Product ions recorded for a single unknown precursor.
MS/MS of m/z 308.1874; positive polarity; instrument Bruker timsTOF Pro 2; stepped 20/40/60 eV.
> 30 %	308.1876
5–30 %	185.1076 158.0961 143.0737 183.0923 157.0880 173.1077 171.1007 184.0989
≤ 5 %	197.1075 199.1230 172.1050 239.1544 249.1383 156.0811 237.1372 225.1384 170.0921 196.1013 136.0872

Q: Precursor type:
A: [M+H]+
Q: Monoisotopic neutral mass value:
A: 307.1797
Q: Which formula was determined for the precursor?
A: C18H22N5+
Q: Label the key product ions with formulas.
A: 197.1075 C13H13N2+, 185.1076 C12H13N2+, 184.0989 C12H12N2+, 183.0923 C12H11N2+, 173.1077 C11H13N2+, 158.0961 C11H12N+, 157.0880 C11H11N+, 143.0737 C10H9N+
Q: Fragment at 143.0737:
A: C10H9N+
Q: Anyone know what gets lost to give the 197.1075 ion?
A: C5H9N3
Q: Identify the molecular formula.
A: C18H21N5
Q: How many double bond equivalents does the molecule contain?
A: 11
Q: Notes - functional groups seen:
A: aniline nitrogen, benzene ring, pyridine, piperidine
Q: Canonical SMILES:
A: Cc1nc2ccccc2c(N2CCC(c3nnc[nH]3)CC2)c1C
Q: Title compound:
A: 2,3-dimethyl-4-[4-(4H-1,2,4-triazol-3-yl)piperidin-1-yl]quinoline
